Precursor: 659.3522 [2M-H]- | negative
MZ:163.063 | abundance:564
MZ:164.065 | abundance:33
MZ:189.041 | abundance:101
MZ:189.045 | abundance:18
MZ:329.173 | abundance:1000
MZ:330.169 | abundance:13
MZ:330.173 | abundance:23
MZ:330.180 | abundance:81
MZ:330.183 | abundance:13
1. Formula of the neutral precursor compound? C16H22N6O2
2. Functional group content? tertiary amine, urea, pyrrolidine, furan
3. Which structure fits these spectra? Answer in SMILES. O=C(NCc1nc(-c2ccco2)n[nH]1)NCC1CCN(C2CC2)C1
4. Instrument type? Bruker timsTOF Pro 2
5. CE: 20/40/60 eV combined
6. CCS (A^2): 253.4
